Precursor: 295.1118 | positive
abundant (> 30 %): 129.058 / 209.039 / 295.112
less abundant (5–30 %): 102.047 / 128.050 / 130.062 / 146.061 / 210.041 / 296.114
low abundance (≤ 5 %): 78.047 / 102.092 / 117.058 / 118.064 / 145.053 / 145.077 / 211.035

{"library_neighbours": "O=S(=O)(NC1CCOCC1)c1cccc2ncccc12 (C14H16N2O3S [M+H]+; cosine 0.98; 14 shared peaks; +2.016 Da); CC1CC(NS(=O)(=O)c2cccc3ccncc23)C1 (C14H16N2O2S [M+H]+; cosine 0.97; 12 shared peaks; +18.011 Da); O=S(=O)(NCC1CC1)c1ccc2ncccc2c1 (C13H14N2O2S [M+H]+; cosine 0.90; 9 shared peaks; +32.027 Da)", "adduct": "[M+H]+", "neutral_mass": "294.1038", "formula": "C14H18N2O3S", "fragments": "209.039 C9H9N2O2S+, 129.058 C9H7N+, 128.050 C9H6N+", "groups": "alcohol, sulfonamide, benzene ring, pyridine", "smiles": "CCC(CCO)NS(=O)(=O)c1cccc2ncccc12", "instrument": "Bruker timsTOF Pro 2", "collision_energy": "20/40/60 eV combined", "ccs": "167.4"}
